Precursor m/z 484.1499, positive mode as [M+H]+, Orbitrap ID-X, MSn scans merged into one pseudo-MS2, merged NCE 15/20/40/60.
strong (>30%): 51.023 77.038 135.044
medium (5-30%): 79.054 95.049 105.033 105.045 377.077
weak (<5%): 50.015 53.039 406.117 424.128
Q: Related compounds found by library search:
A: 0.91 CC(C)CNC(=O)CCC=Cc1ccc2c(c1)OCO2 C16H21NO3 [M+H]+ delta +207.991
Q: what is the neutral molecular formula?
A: C27H21N3O6
Q: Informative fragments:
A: 135.044 = methylenedioxybenzyl or methoxybenzoyl, 77.038 = phenyl
Q: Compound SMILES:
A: O=C(Cn1c(=O)n(Cc2ccc3c(c2)OCO3)c(=O)c2oc3ccccc3c21)NCc1ccccc1
